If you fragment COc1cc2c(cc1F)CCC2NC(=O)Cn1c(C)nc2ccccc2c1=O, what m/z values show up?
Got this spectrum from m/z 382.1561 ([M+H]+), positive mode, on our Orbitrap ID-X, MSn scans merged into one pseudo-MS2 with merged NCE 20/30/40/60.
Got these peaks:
strong (>30%): 165.0711 109.0447
medium (5-30%): 382.1565 218.0926 201.0659 173.0710 161.0709 134.0526 133.0447 125.0396 116.0494 83.0291
